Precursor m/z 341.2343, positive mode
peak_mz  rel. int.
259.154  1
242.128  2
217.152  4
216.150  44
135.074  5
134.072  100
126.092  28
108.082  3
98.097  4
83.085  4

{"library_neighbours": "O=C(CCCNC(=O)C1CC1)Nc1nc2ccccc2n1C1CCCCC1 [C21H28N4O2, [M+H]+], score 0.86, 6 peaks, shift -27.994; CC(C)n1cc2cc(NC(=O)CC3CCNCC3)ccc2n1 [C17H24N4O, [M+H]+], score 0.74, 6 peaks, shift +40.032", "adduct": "[M+H]+", "formula": "C20H28N4O", "fragments": "216.150 C13H18N3+; 134.072 C7H8N3+; 126.092 C7H12NO+; 98.097 C6H12N+; 83.085 C6H11+", "groups": "amide, secondary amine, benzene ring, piperidine, imidazole", "smiles": "CC1CC(C(=O)Nc2nc3ccccc3n2C2CCCCC2)CCN1", "instrument": "Bruker timsTOF Pro 2", "collision_energy": "40 eV", "ccs": "262.8"}
